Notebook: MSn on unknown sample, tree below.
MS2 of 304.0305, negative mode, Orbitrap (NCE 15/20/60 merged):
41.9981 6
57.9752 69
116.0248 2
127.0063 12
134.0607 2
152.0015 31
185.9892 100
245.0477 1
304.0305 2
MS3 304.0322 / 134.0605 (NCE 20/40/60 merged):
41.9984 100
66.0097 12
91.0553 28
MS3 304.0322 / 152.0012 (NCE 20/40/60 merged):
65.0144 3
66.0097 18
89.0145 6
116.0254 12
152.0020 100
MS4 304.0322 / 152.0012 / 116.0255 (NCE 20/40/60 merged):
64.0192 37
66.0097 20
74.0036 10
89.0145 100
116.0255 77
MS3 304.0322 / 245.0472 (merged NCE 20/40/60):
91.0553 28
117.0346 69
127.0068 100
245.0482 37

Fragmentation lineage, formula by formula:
C14H11ClN3OS-, minus C6H3ClN2S gives C8H8NO-
C14H11ClN3OS-, minus CHNS gives C13H10ClN2O-
adduct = [M-H]-
formula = C14H12ClN3OS
smiles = O=C(Cc1ccccc1)NC(=S)Nc1ccc(Cl)cn1
